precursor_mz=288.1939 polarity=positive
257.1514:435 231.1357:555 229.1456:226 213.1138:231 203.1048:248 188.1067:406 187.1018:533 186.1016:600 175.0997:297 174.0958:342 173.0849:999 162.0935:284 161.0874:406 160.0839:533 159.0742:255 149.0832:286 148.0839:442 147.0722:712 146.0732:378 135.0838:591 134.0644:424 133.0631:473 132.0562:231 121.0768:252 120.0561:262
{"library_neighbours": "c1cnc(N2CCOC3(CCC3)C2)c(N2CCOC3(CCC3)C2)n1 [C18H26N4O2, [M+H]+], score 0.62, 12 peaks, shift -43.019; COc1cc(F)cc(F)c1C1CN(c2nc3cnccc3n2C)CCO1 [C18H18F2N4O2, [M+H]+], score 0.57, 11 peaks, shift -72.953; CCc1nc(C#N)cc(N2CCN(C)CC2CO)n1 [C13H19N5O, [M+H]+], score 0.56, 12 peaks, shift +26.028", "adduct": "[M+H]+", "candidate_formulas": "C11H22FN7O (-1.3 ppm), C14H21N7 (+2.7 ppm), C13H26ClN5 (-3.7 ppm), C13H25N3O4 (+7.4 ppm); 9 CHNOPSFCl formulas within 10 ppm", "formula": "C14H21N7", "fragments": "257.1514 C13H17N6+; 231.1357 C11H15N6+; 203.1048 C9H11N6+", "smiles": "CN1CCN(c2ncnc3c2nnn3C2CC2)CC1(C)C", "instrument": "Bruker timsTOF Pro 2", "collision_energy": "40 eV", "ccs": "171.9"}
